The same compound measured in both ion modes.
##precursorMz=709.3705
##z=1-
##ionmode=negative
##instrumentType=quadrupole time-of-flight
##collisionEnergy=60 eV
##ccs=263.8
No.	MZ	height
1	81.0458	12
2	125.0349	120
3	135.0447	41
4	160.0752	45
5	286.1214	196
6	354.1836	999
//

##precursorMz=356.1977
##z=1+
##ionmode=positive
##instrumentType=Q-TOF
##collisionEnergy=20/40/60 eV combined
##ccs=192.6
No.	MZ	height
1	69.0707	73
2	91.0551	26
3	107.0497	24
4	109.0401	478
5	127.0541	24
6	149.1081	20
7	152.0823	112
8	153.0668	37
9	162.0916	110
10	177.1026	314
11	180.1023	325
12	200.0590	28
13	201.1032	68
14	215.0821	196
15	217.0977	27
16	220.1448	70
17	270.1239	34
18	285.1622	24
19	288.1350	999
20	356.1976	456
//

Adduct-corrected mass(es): 355.1889 from 709.3705 as [2M-H]-, 355.1904 from 356.1977 as [M+H]+.
Neutral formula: C20H25N3O3
Annotate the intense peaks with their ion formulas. from the [M+H]+ precursor, 288.1350 C15H18N3O3+, 215.0821 C12H11N2O2+, 180.1023 C10H14NO2+, 177.1026 C10H13N2O+, 109.0401 C5H5N2O+
Predicted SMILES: Cc1cc(C(=O)N2CCOC(c3cccc(O)c3)C2)nn1C(C)C1CC1
